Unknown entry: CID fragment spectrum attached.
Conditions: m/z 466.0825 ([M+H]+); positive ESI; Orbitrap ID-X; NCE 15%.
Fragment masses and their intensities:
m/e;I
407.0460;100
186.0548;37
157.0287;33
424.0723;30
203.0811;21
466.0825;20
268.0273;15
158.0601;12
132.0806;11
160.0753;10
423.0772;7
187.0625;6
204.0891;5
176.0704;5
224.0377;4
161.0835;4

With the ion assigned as [M+H]+, the free molecule has mass 466.0825 - 1.0073 = 465.0752.
Q: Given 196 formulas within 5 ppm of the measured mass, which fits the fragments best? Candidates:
C21H13ClFN7O3 0.0 ppm, 100%
C14H21ClN7O5PS +0.3 ppm, 100%
C14H12F5N9O2S -0.6 ppm, 100%
C22H11N9O2S -0.9 ppm, 99%
C20H20ClN3O6S -2.0 ppm, 100%
Fragment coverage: C20H20ClN3O6S equals C21H13ClFN7O3. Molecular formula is C20H20ClN3O6S (-2.0 ppm, RDBE 12).
Fragment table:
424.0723 C18H19ClN3O5S+, loss of ketene (C2H2O)
407.0460 C18H16ClN2O5S+, loss of C2H5NO
224.0377 C10H10NO3S+, loss of C10H11ClN2O3
203.0811 C11H11N2O2+, loss of C9H10ClNO4S
186.0548 C11H8NO2+, loss of C9H13ClN2O4S
160.0753 C10H10NO+, loss of C10H11ClN2O5S
158.0601 C10H8NO+, loss of C10H13ClN2O5S
Observed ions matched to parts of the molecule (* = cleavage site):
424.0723 *Nc1onc(C)c1-c1ccc(OC)c(S(=O)(=O)Nc2cc(Cl)ccc2OC)c1
407.0460 *c1onc(C)c1-c1ccc(OC)c(S(=O)(=O)Nc2cc(Cl)ccc2OC)c1
203.0811 *Nc1onc(C)c1-c1ccc(OC)c(*)c1
186.0548 *c1cc(-c2c(C)noc2*)ccc1OC
Annotated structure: N-(4-{3-[(5-CHLORO-2-METHOXYPHENYL)SULFAMOYL]-4-METHOXYPHENYL}-3-METHYL-1,2-OXAZOL-5-YL)ACETAMIDE (C20H20ClN3O6S), c1(C)noc(NC(C)=O)c1-c1ccc(OC)c(S(=O)(=O)Nc2cc(Cl)ccc2OC)c1
